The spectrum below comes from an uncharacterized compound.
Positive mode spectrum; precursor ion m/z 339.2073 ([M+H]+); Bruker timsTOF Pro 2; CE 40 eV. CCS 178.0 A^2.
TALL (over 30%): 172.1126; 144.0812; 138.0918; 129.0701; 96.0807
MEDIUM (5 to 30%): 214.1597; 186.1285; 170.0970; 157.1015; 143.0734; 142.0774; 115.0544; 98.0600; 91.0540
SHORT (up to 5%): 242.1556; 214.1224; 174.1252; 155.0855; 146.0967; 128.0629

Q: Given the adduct [M+H]+, what is the neutral mass? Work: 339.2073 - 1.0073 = 338.2000 Da.
The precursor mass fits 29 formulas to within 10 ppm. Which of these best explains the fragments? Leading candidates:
C18H27FN2O3 -1.6 ppm, 94%
C21H26N2O2 +1.8 ppm, 99%
C14H23FN8O +6.3 ppm, 99%
C18H30N2O2S -8.2 ppm, 93%
C17H22N8 +9.7 ppm, 84%
Parsimony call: C21H26N2O2 (+1.8 ppm, RDBE 10) beats C14H23FN8O, which covers the fragments equally but needs more heteroatom kinds.
Given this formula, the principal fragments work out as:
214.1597 C15H20N+, loss of C6H7NO2
172.1126 C12H14N+, loss of C9H13NO2
170.0970 C12H12N+, loss of C9H15NO2
144.0812 C10H10N+, loss of C11H17NO2
138.0918 C8H12NO+, loss of C13H15NO
129.0701 C10H9+, loss of C11H18N2O2
96.0807 C6H10N+, loss of C15H17NO2
Our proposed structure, Cc1noc(C)c1C(C)(C)C(=O)N1Cc2ccccc2C2(CCC2)C1, matches the formula C21H26N2O2.
